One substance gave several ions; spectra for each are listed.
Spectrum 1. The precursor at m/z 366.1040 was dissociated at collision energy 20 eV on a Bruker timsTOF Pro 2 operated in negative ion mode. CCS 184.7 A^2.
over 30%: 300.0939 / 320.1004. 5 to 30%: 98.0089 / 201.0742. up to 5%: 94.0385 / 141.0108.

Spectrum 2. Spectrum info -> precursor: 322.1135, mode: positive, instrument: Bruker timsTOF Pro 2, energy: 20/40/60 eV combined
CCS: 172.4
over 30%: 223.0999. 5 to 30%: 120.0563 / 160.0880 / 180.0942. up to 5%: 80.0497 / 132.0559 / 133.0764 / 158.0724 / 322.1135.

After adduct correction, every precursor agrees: 321.1058 from 366.1040 as [M+HCOO]-, 321.1062 from 322.1135 as [M+H]+.
Molecular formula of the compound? C14H16FN5OS
What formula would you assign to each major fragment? from the [M+H]+ precursor, 223.0999 C10H12FN4O+; 180.0942 C9H11FN3+; 160.0880 C6H11FN3O+; 158.0724 C6H9FN3O+; 132.0559 C7H6N3+
SMILES: O=C(NCC1CC(F)CN1c1cccnn1)Nc1ccsc1
